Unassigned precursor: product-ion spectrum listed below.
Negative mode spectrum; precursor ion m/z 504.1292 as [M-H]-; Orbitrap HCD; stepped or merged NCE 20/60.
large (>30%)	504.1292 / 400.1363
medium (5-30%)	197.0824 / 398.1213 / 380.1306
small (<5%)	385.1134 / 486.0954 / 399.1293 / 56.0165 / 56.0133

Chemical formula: C26H21F2N5O2S. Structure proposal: Cn1cc(-c2ccc3c(c2)ncn3-c2cc(NS(=O)(=O)C3CC3)cc(-c3ccc(F)cc3F)c2)cn1.
